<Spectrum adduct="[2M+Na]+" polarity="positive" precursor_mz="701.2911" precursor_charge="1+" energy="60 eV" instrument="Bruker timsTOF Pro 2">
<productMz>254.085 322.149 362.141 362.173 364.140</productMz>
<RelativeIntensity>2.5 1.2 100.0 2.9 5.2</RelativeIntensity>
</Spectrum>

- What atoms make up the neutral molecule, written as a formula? C17H25NO4S
- Assign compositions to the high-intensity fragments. 362.141 C17H25NNaO4S+
- Canonical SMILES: Cc1ccc(S(=O)(=O)N2CCOCC2C2CCCC2O)c(C)c1
